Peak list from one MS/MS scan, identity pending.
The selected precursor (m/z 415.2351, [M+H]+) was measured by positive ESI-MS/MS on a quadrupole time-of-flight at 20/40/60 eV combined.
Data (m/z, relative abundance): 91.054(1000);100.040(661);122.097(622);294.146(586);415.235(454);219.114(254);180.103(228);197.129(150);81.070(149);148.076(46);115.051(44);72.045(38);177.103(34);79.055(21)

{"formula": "C22H30N4O4", "name": "3-{[benzyl(methyl)carbamoyl]amino}-N-[4-(2,5-dioxopyrrolidin-1-yl)cyclohexyl]propanamide", "smiles": "CN(Cc1ccccc1)C(=O)NCCC(=O)NC1CCC(N2C(=O)CCC2=O)CC1"}
